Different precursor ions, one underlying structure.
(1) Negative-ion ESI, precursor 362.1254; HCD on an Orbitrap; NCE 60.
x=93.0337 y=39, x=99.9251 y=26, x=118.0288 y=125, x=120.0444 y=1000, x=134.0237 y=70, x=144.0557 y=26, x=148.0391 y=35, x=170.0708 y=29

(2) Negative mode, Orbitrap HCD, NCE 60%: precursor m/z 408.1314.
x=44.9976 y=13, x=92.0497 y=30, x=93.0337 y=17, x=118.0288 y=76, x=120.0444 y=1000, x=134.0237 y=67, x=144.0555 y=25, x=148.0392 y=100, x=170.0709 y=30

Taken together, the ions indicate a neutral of 363.1327 from 362.1254 as [M-H]-; 363.1332 from 408.1314 as [M+HCOO]-.
Elemental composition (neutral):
C19H17N5O3
Propose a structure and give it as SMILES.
Cn1nc(-c2cccnc2)cc1CNC(=O)Cn1c(=O)oc2ccccc21
